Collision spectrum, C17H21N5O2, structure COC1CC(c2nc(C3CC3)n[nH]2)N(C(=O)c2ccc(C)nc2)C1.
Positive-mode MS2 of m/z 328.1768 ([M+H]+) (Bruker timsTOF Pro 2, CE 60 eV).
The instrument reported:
65.039 <11>,
78.034 <3>,
92.050 <100>,
120.045 <31>
Collision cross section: 182.3
